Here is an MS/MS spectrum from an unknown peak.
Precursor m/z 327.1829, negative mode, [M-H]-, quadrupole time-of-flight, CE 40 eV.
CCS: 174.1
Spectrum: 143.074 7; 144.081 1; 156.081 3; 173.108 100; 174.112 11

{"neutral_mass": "328.1899", "precursor_ion": "C18H23N4O2-", "fragments": "173.108 C11H13N2-, 156.081 C11H10N-, 143.074 C10H9N-", "formula": "C18H24N4O2", "rdbe": "9", "groups": "lactam, urea, benzene ring, indole", "smiles": "O=C(NCCc1c[nH]c2c(C)cccc12)NC1CCC(=O)N(C)C1"}
